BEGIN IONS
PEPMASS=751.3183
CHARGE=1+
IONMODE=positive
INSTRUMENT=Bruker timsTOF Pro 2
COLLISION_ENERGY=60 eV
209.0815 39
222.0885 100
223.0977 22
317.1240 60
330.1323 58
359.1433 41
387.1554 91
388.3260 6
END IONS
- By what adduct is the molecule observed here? [2M+Na]+
- what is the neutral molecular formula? C19H20N6O2
- Give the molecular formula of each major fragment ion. 222.0885 C13H13NNaO+
- Structure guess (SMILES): C1CCC(c2nnn[nH]2)N1C(=O)c1cccc(COc2ccc(C)nc2)c1
